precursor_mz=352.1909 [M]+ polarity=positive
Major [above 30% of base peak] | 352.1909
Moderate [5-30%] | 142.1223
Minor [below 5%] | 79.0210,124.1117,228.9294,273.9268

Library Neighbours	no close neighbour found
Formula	C22H26NO3+
Groups	ester, alcohol, quaternary ammonium, benzene ring, piperidine
Smiles	C[N+]12CCC(CC1)C(OC(=O)C(O)(c1ccccc1)c1ccccc1)C2
Instrument	Orbitrap ID-X
Collision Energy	NCE 20%
